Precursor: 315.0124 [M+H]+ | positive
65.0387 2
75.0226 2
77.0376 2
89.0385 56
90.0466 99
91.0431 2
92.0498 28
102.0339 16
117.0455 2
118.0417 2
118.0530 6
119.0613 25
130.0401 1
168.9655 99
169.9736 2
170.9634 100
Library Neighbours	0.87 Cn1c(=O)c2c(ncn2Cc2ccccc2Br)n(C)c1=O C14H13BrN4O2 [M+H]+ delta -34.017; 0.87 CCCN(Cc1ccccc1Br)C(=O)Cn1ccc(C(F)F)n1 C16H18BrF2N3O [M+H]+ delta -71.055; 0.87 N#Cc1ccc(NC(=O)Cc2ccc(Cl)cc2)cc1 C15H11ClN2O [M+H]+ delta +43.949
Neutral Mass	314.0055
Formula	C15H11BrN2O
Fragments	168.9655 C7H6Br+; 119.0613 C7H7N2+; 92.0498 C6H6N+; 90.0466 C7H6+; 89.0385 C7H5+
Smiles	N#Cc1ccc(NC(=O)Cc2ccc(Br)cc2)cc1
Instrument	Bruker timsTOF Pro 2
Collision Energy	60 eV
Ccs	172.5
